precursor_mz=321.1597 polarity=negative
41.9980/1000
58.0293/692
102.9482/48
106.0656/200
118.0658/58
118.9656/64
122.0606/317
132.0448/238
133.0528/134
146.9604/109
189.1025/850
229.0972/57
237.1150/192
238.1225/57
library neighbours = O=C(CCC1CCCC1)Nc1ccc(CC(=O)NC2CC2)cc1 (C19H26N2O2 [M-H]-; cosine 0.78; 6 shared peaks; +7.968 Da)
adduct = [M-H]-
formula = C20H22N2O2
fragments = 189.1025 C11H13N2O-; 132.0448 C8H6NO-; 122.0606 C7H8NO-; 58.0293 C2H4NO-; 41.9980 CNO-
smiles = O=C(CCc1ccccc1)Nc1ccc(CC(=O)NC2CC2)cc1
instrument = Orbitrap ID-X
collision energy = NCE 60
